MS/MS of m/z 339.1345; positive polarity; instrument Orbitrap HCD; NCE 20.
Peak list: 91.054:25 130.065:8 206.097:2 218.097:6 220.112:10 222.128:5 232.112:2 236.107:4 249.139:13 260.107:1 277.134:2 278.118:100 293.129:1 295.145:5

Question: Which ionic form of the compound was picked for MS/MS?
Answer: [M+H]+
Question: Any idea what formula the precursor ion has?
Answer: C19H19N2O4+
Question: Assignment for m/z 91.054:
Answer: C7H7+
Question: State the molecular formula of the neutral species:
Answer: C19H18N2O4
Question: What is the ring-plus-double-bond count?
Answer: 12
Question: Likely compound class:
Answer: Organoheterocyclic compounds > Indoles and derivatives > Indolyl carboxylic acids and derivatives
Question: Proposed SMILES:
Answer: c1ccccc1COC(=O)NC(Cc1c[nH]c2ccccc12)C(=O)O
